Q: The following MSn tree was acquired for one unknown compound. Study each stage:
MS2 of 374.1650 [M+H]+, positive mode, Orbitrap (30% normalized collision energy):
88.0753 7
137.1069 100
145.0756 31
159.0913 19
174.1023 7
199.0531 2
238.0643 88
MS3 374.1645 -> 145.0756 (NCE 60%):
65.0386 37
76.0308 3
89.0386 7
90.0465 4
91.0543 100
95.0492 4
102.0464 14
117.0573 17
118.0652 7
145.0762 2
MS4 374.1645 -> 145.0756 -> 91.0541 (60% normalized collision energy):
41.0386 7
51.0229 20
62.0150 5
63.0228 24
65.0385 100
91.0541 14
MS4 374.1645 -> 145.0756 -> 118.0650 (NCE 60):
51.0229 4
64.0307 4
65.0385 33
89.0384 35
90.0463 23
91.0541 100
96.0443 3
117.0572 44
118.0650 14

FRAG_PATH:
C18H24N5O2S+ -(C9H15N3O2S)-> C9H9N2+ -(C2H2N2)-> C7H7+
C18H24N5O2S+ -(C9H15N3O2S)-> C9H9N2+ -(CHN)-> C8H8N+
formula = C18H23N5O2S
smiles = S(=O)(=O)(NCCc1nn(C)c2ccccc12)c1c2c(nn1C)CCCC2
